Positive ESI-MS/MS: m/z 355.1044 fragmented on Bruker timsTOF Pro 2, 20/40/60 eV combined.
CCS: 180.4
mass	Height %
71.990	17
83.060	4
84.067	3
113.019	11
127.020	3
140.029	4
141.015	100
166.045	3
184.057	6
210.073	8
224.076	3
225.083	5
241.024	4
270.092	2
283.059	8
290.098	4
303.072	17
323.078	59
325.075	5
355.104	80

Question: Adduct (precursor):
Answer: [M+H]+
Question: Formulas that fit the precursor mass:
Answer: C15H16F2N4O2S (+2.6 ppm), C12H14F4N4O4 (+5.7 ppm), C11H22ClF3N2O3S (-5.8 ppm); 113 CHNOPSFCl formulas within 10 ppm
Question: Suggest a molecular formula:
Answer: C15H16F2N4O2S
Question: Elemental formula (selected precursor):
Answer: C15H17F2N4O2S+
Question: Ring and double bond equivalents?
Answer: 9
Question: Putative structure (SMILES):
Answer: COCc1nsc(N2CCN(C(=O)c3c(F)cccc3F)CC2)n1
